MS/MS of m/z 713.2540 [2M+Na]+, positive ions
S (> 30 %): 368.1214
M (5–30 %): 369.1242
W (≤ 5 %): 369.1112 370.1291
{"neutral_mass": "345.1325", "formula": "C17H19N3O5", "fragments": "368.1214 C17H19N3NaO5+", "instrument": "Bruker timsTOF Pro 2", "collision_energy": "60 eV", "ccs": "264.6"}
